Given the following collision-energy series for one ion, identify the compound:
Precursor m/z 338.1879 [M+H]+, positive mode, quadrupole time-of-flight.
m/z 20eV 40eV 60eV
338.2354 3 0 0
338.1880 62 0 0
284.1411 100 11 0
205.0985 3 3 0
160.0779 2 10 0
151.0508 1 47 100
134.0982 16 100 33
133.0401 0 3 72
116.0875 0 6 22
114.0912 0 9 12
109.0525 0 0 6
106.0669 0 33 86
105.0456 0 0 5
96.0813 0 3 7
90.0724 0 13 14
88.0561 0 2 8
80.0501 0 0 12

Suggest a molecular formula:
C17H24FN3O3
Assigned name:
N-[(2-cyclobutoxypyridin-4-yl)methyl]-2-(fluoromethyl)-1,4-oxazepane-4-carboxamide
Structure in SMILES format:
O=C(NCc1ccnc(OC2CCC2)c1)N1CCCOC(CF)C1
